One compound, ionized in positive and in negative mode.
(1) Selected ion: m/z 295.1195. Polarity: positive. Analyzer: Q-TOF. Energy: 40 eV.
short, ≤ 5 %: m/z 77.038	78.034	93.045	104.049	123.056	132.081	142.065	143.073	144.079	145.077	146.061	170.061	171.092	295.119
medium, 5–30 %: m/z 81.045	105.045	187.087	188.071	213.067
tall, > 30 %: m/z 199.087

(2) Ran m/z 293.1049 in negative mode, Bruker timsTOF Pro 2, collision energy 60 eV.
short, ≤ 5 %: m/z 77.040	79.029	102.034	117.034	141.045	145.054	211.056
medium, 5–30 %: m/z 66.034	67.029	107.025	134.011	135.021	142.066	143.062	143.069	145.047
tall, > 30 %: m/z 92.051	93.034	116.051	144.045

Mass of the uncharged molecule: 294.1122 from 295.1195 as [M+H]+; 294.1122 from 293.1049 as [M-H]-.
Formula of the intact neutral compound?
C16H14N4O2
Which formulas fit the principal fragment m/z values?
from the [M-H]- precursor, 134.011 C6H2N2O2-; 107.025 C5H3N2O-; 93.034 C6H5O-; 67.029 C3H3N2-; 66.034 C4H4N-
Translate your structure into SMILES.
c1ccccc1Oc1cc(NC(=O)Cn2cccn2)ccn1
